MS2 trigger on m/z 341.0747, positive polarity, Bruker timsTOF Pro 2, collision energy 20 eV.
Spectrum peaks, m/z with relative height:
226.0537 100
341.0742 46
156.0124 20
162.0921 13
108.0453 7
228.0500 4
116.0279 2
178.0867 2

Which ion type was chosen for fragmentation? [M+H]+
Which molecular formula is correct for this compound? C13H16N4O3S2
Proposed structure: Cc1nnc(NS(=O)(=O)c2ccc(NC(=O)C(C)C)cc2)s1
